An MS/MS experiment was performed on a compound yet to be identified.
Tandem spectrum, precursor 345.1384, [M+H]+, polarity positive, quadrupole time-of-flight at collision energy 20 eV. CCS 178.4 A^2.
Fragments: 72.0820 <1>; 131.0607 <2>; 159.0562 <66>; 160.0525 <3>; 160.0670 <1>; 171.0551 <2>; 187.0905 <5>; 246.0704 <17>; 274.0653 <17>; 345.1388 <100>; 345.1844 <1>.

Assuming [M+H]+, what neutral mass results? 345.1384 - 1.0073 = 344.1311 Da.
Against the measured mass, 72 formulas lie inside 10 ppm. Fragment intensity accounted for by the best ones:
C10H20N10S2 -0.8 ppm, 99%
C17H20N4O2S +1.2 ppm, 100%
C12H21ClN8S +3.7 ppm, 100%
C10H17FN10OS +5.7 ppm, 100%
Fragment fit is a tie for C17H20N4O2S and C12H21ClN8S. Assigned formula C17H20N4O2S (+1.2 ppm, RDBE 10).
Key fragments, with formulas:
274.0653 C13H12N3O2S+, loss of pyrrolidine (C4H9N)
246.0704 C12H12N3OS+, loss of C5H9NO
187.0905 C8H15N2OS+, loss of C9H6N2O
159.0562 C9H7N2O+, loss of C8H14N2OS
Answer: C17H20N4O2S, O=C(C1CSCN1C(=O)Cc1cn2ccccc2n1)N1CCCC1
